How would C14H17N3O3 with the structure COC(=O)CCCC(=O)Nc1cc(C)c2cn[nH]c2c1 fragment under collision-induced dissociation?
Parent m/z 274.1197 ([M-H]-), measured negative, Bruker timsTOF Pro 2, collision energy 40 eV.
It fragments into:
105.046:2 118.066:10 145.064:68 146.072:100[C8H8N3-] 160.088:21[C9H10N3-] 172.052:15[C9H6N3O-] 200.083:5[C11H10N3O-] 230.129:2[C13H16N3O-]
